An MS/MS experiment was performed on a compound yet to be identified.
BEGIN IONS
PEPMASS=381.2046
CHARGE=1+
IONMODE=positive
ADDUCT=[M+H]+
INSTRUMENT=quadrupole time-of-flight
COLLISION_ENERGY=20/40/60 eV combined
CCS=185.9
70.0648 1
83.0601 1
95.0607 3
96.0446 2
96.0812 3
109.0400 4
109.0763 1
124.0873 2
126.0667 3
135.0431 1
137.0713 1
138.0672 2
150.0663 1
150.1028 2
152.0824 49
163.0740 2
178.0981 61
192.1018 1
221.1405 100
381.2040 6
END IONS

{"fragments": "221.1405 C11H17N4O+, 178.0981 C9H12N3O+, 152.0824 C7H10N3O+, 109.0400 C5H5N2O+", "formula": "C20H24N6O2", "smiles": "COc1ccnc(N2CCN(C(C)c3nc(-c4ccccc4C)no3)CC2)n1"}
